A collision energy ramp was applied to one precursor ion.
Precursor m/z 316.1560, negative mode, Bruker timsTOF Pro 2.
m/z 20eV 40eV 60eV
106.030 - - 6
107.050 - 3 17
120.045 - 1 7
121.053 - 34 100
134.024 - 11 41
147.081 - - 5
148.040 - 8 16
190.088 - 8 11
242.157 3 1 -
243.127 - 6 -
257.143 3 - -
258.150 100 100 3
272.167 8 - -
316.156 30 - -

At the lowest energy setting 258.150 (C16H20NO2-) is the base peak; at the highest, 121.053 (C7H7NO-) is.
ADDUCT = [M-H]-
FORMULA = C18H23NO4
SMILES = c1cc(NC(=O)C2(C)CC=C(C)CC2)c(C)cc1OCC(=O)O
